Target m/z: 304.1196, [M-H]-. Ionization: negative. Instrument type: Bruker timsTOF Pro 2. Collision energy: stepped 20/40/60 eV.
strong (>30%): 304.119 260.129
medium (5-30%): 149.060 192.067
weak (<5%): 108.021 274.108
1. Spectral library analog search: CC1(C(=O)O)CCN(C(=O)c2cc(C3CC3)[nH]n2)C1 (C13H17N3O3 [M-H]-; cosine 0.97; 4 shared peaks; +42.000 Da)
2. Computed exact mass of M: 305.1263
3. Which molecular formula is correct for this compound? C16H19NO5
4. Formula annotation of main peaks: 260.129 C15H18NO3-; 192.067 C10H10NO3-; 149.060 C9H9O2-
5. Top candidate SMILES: CC1(C(=O)O)CCN(C(=O)c2ccc3c(c2)OCCCO3)C1
6. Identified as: 1-(3,4-dihydro-2H-1,5-benzodioxepine-7-carbonyl)-3-methylpyrrolidine-3-carboxylic acid
